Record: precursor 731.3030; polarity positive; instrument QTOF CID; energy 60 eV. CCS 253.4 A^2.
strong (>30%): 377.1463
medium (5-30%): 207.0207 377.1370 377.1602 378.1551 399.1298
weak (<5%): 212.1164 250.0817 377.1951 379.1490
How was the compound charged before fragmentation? [2M+Na]+
Neutral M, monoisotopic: 354.1580
Deduce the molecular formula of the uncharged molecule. C20H22N2O4
Substructures: carboxylic acid, amide, aniline nitrogen, benzene ring, morpholine
Propose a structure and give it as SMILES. c1(N(C)c2ccccc2C(=O)N2CCOC(CC(=O)O)C2)ccccc1
